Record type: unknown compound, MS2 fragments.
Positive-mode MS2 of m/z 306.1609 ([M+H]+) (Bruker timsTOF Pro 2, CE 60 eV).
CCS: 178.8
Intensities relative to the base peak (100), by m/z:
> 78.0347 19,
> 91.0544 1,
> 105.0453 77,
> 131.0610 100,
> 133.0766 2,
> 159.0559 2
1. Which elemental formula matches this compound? C19H19N3O
2. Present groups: amide; benzene ring; pyridine; imidazole
3. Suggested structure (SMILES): O=C(Cc1cn2ccccc2n1)Nc1cccc2c1CCCC2
